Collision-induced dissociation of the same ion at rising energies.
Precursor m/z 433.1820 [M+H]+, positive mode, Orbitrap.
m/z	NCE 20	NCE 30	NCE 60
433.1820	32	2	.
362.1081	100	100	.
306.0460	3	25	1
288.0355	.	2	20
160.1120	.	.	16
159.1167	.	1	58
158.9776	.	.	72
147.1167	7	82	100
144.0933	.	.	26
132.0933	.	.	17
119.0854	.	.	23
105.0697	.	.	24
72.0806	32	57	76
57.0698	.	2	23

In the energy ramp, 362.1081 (C18H21ClN3OS+) starts as the base peak and 147.1167 (C11H15+) ends as it.
FRAGMENTS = 362.1081 C18H21ClN3OS+, 306.0460 C14H13ClN3OS+, 288.0355 C14H11ClN3S+, 160.1120 C11H14N+, 159.1167 C12H15+, 158.9776 C5H4ClN2S+, 147.1167 C11H15+, 144.0933 C11H12+
FORMULA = C22H29ClN4OS
SMILES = CSc1ncc(Cl)c(C(=O)NCC(c2ccc(C(C)(C)C)cc2)N2CCCC2)n1
